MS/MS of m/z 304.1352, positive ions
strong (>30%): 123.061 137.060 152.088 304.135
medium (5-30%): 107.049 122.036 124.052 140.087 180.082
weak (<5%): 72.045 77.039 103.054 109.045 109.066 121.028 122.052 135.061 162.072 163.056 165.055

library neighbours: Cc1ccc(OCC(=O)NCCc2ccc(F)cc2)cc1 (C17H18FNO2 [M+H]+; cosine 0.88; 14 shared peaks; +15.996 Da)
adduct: [M+H]+
formula: C17H18FNO3
precursor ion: C17H19FNO3+
fragments: 180.082 C10H11FNO+, 152.088 C9H11FN+, 140.087 C8H11FN+, 137.060 C8H9O2+, 123.061 C8H8F+
groups: amide, methoxy, benzene ring, aryl fluoride
smiles: c1cc(F)ccc1CCNC(=O)COc1ccccc1OC
instrument: Bruker timsTOF Pro 2
collision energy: 20 eV
ccs: 168.5
